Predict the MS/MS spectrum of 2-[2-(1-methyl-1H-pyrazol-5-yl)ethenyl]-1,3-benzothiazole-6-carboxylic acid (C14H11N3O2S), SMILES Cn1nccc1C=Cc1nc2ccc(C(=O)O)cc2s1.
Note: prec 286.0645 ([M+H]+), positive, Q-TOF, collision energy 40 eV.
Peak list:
173.0299;35
174.0379;36
217.0198;48
218.0276;100
230.0276;60
245.0387;54
257.0389;56
286.0654;33
Ion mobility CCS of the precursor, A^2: 175.1
